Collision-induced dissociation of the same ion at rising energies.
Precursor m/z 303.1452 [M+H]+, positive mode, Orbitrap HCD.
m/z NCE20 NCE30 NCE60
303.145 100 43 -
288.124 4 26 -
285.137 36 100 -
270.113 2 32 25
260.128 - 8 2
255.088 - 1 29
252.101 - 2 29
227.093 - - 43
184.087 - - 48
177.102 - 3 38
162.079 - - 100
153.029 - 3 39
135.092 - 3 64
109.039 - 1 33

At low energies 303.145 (C15H19N4O3+) dominates the spectrum; 162.079 (C9H10N2O+) does so at high energies.
Fragmentation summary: 288.124 C14H16N4O3+, 285.137 C15H17N4O2+, 270.113 C14H14N4O2+, 255.088 C13H11N4O2+, 252.101 C14H12N4O+, 227.093 C12H11N4O+, 184.087 C11H10N3+, 177.102 C10H13N2O+
Formula: C15H18N4O3
Structure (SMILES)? Cc1c(NC(=O)c2c(C(=O)O)cnn2C)cccc1N(C)C
